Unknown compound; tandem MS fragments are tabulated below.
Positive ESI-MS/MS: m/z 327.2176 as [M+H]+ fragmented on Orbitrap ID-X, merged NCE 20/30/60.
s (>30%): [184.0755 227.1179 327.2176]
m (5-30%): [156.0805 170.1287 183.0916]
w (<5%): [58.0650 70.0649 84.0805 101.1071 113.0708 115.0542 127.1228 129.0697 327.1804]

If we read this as [M+H]+, the neutral should be 327.2176 - 1.0073 = 326.2103 Da.
Mass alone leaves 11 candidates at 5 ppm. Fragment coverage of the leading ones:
C9H24F2N10O +0.2 ppm, 20%
C19H26N4O -1.0 ppm, 100%
C11H28ClFN8 -1.9 ppm, 81%
C16H27FN4O2 -4.5 ppm, 14%
Alternative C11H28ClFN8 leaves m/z 170.1287 unexplained; C19H26N4O annotates it as C8H16N3O+.
Best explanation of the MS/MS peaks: C19H26N4O (-1.0 ppm, RDBE 9).
Identify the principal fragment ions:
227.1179 C14H15N2O+, loss of C5H12N2
184.0755 C12H10NO+, loss of C7H17N3
183.0916 C12H11N2+, loss of C7H16N2O
170.1287 C8H16N3O+, loss of C11H11N
156.0805 C11H10N+, loss of C8H17N3O
Fragments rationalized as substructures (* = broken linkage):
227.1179 *CCNC(=O)c1cc(-c2ccccc2)cn1C
184.0755 *C(=O)c1cc(-c2ccccc2)cn1C
170.1287 *C(=O)NCCN1CCN(C)CC1
156.0805 *c1cc(-c2ccccc2)cn1C
Result: 1-METHYL-N-[2-(4-METHYLPIPERAZIN-1-YL)ETHYL]-4-PHENYL-1H-PYRROLE-2-CARBOXAMIDE | C19H26N4O | c1ccccc1-c1cc(C(=O)NCCN2CCN(C)CC2)n(C)c1
